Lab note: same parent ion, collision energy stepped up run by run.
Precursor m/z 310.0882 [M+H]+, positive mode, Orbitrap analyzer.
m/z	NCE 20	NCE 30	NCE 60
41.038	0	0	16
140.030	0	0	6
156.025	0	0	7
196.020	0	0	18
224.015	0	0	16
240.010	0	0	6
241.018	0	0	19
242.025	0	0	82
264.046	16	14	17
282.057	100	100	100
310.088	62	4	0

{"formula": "C15H13F2NO4", "smiles": "CCOC(=O)c1cn2c3c(c(F)c(F)cc3c1=O)OCC2C"}
